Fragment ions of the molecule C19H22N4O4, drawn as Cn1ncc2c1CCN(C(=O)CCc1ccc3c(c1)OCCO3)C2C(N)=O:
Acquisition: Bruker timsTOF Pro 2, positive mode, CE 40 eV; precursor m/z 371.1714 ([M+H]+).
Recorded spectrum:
109.077 5
119.061 4
121.077 2
135.056 10
136.087 51
147.056 4
149.060 100
163.076 3
164.082 84
181.109 4
326.151 7
